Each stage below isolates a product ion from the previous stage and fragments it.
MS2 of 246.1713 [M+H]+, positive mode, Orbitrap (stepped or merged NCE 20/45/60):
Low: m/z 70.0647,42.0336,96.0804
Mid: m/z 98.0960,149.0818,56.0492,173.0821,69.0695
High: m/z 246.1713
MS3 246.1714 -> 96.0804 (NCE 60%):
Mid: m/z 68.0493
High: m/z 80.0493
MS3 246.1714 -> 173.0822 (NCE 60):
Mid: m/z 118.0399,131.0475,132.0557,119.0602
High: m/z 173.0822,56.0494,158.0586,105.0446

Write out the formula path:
C13H20N5+ -(C7H10N4)-> C6H10N+
C13H20N5+ -(C4H11N)-> C9H9N4+
{"formula": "C13H19N5", "smiles": "CC1CCNCC1N(C)c1ncnc2[nH]ccc12"}
